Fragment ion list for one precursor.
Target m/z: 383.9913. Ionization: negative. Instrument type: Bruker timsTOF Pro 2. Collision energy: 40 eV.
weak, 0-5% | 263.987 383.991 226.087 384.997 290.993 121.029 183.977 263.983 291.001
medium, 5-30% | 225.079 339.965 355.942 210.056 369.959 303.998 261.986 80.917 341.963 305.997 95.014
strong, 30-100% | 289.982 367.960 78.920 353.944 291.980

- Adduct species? [M-H]-
- From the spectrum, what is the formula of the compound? C15H16BrNO4S
- Translate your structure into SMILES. COc1ccc(S(=O)(=O)Nc2ccc(C)c(Br)c2)cc1OC
